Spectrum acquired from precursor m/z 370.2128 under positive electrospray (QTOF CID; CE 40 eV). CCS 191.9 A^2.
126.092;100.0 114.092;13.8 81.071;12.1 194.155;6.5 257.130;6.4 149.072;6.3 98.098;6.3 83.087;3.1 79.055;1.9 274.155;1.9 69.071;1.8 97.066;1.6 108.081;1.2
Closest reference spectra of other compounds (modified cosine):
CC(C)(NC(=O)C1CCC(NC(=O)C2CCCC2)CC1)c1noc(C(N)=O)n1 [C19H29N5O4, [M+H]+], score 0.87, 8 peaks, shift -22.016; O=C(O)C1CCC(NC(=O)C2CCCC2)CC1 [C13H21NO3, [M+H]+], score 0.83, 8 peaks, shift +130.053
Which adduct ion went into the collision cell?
[M+H]+
MONOISOTOPIC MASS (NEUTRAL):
369.2052
Formula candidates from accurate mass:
C21H27N3O3 (+0.8 ppm), C16H30F3N3OS (-1.7 ppm), C15H33Cl2N5O (-1.9 ppm), C15H29F2N3O5 (-5.4 ppm); 44 CHNOPSFCl formulas within 10 ppm
Top-ranked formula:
C21H27N3O3
Proposed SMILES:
c1cc(-c2noc(C3CCC(NC(=O)C4CCCC4)CC3)n2)cc(C)c1O
